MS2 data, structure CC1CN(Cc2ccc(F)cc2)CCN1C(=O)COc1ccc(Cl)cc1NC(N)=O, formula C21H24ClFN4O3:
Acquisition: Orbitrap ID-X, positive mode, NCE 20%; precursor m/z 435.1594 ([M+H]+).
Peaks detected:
30-100%	109.0448 [C7H6F+] 209.1451 [C12H18FN2+] 418.1329 [C21H22ClFN3O3+]
5-30%	374.1431 [C20H22ClFN3O+]
0-5%	101.1073 [C5H13N2+] 140.0945 [C7H12N2O+] 308.0796 [C14H15ClN3O3+]
